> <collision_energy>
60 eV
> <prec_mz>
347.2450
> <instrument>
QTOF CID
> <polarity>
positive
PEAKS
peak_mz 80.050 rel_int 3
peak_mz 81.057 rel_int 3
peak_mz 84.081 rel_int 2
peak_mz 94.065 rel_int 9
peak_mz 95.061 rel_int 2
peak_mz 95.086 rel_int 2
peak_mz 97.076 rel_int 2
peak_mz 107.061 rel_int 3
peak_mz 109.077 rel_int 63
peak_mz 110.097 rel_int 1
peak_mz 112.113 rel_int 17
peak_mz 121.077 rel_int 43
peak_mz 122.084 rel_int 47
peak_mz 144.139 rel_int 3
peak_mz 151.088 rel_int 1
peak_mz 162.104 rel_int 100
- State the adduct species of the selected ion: [M+H]+
- Formulas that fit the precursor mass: C12H30N10S (+0.5 ppm), C16H31FN4O3 (-0.9 ppm), C19H30N4O2 (+2.4 ppm); 16 CHNOPSFCl formulas within 10 ppm
- Proposed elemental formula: C19H30N4O2
- Enter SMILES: c1(C)nn(CCC#N)c(C)c1CCC(=O)N1CCCCC(COC)C1
